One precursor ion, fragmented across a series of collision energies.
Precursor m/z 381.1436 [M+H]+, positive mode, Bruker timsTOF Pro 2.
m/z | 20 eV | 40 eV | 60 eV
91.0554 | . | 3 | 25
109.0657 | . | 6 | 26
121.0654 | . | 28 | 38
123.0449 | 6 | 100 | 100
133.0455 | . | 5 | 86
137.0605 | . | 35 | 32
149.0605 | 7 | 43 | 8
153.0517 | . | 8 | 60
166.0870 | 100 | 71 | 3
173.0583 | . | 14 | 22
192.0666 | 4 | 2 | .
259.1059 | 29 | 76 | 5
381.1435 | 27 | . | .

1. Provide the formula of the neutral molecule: C19H19F3N2O3
2. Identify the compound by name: 8-hydroxy-N-{2-[4-(trifluoromethyl)phenyl]ethyl}-2,3,4,5-tetrahydro-1,4-benzoxazepine-4-carboxamide
3. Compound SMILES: O=C(NCCc1ccc(C(F)(F)F)cc1)N1CCOc2cc(O)ccc2C1
